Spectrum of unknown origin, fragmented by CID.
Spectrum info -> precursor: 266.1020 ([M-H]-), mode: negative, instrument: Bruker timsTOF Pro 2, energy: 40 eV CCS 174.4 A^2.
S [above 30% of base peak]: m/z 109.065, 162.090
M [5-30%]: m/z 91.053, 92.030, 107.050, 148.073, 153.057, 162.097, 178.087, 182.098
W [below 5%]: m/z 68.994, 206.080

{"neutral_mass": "267.1082", "fragments": "153.057 C8H9O3-; 148.073 C7H10F2O-", "formula": "C11H16F3NO3", "groups": "carboxylic acid, amide, trifluoromethyl", "smiles": "CN(CC(F)(F)F)C(=O)C1CCCC(C(=O)O)C1"}
